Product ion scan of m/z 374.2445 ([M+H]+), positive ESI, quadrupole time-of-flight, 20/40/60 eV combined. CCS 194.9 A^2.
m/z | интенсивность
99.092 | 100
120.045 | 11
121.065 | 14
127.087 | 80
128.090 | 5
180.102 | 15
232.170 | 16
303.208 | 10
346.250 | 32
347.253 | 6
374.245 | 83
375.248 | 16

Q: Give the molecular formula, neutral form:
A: C21H31N3O3
Q: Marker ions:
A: 121.065 = methoxybenzyl
Q: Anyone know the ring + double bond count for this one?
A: 8
Q: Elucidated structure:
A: COc1ccc(CCC2CCN(C(=O)CN3CCN(C)C(=O)C3)CC2)cc1
